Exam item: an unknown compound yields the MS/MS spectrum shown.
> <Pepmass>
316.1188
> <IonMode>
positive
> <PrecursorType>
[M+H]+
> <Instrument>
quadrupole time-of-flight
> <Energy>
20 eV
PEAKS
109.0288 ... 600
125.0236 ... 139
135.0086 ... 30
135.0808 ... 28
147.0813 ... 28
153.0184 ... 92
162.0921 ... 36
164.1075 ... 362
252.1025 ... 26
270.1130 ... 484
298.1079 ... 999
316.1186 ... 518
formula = C17H17NO5
smiles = COc1ccc2c(c1)CN(C(=O)c1ccoc1CC(=O)O)CC2
